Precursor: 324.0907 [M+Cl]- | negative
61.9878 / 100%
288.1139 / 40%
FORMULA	C18H15N3O
FRAGMENTS	288.1139 C18H14N3O-
SMILES	O=C(NCc1ccccc1)c1cnnc(-c2ccccc2)c1
INSTRUMENT	Orbitrap ID-X
COLLISION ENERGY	NCE 15/20/60 merged
